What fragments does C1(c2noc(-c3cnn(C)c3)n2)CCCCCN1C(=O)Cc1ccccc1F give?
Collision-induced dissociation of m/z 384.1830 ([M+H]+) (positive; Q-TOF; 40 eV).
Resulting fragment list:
Tall (above 30% of base peak):
98.0973 [C6H12N+]
Medium (5-30%):
109.0419
CCS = 188.8
